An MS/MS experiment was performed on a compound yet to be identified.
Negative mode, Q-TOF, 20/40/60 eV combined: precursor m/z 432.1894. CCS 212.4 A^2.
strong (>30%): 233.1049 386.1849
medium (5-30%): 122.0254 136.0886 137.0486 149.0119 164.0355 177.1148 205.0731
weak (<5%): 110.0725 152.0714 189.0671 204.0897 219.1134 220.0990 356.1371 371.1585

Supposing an [M+HCOO]- ion, M works out to 432.1894 - 44.9982 = 387.1912 Da.
Mass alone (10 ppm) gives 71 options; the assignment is C19H25N5O4, error +1.4 ppm, RDBE 10.
Product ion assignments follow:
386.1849 C19H24N5O4-, loss of formic acid from the adduct (CH2O2)
233.1049 C11H13N4O2-, loss of C9H13NO4
205.0731 C9H9N4O2-, loss of C11H17NO4
204.0897 C9H10N5O-, loss of C11H16O5
177.1148 C9H13N4-, loss of C11H13NO6
164.0355 C8H6NO3-, loss of C12H20N4O3
136.0886 C7H10N3-, loss of C13H16N2O6
122.0254 C6H4NO2-, loss of C14H22N4O4
110.0725 C5H8N3-, loss of C15H18N2O6
Give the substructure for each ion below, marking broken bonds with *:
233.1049 *C(=O)NC1CCCN(c2cc(C)nn2C)C1=O
136.0886 *CCN(*)c1cc(C)nn1C
110.0725 *N(*)c1cc(C)nn1C
Pretty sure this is COc1ccc(NC(=O)NC2CCCN(c3cc(C)nn3C)C2=O)cc1OC - formula checks out as C19H25N5O4.
